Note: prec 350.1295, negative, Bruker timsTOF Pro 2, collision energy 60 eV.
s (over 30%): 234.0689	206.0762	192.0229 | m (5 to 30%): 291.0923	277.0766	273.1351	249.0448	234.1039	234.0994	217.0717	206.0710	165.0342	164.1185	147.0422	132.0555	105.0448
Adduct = [M-H]-
Neutral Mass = 351.1365
Formula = C15H21N5O3S
Fragments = 291.0923 C13H15N4O2S-, 249.0448 C10H9N4O2S-, 217.0717 C10H9N4O2-
Smiles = CCCn1c(=O)n(C)c(=O)c2c(SCC(N)=O)nc(C(C)C)nc21
